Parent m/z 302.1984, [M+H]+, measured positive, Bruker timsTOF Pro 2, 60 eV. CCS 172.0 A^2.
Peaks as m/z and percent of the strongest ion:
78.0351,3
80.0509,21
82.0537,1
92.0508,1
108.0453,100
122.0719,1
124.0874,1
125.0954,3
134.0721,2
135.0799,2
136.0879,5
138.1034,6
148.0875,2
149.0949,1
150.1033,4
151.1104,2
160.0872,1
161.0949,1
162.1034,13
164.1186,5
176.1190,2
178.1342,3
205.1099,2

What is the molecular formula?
C16H23N5O
Suggested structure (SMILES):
CC(C)c1nc(C2CCCCN2C(=O)c2cccn2C)n[nH]1
